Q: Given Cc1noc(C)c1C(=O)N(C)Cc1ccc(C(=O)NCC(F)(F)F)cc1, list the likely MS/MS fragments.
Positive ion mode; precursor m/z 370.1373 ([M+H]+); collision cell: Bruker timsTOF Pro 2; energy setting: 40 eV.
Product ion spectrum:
Peak;ProductMz;Relative intensity;Ion
1;82.0296;2;
2;107.0499;2;
3;118.0421;5;
4;119.0734;3;C8H9N+
5;124.0405;11;
6;146.0610;24;
7;168.0627;4;
8;188.0690;100;C9H9F3N+
9;216.0638;76;C10H9F3NO+
10;271.1087;12;C15H15N2O3+
